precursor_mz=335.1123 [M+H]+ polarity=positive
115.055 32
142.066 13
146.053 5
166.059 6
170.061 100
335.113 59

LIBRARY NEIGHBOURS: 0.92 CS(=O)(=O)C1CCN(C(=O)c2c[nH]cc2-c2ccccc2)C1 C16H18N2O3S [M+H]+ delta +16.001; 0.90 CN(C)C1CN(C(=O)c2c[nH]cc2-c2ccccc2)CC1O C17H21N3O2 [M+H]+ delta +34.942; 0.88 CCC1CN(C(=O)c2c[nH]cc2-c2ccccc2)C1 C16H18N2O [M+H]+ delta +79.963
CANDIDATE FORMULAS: C16H13F3N4O (+2.6 ppm), C10H24ClFN4OS2 (-4.1 ppm), C12H20Cl2N6O (-7.6 ppm), C15H15FN4O4 (-8.1 ppm), C9H18F3N4O4P (+9.7 ppm); 80 CHNOPSFCl formulas within 10 ppm
FORMULA: C16H13F3N4O
FRAGMENTS: 170.061 C11H8NO+; 166.059 C5H7F3N3+; 146.053 C5H6F2N3+; 142.066 C10H8N+
SMILES: Cc1c(C(F)(F)F)n[nH]c1NC(=O)Cc1cnc2ccccc2c1
INSTRUMENT: Bruker timsTOF Pro 2
COLLISION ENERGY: 20/40/60 eV combined
CCS: 180.1
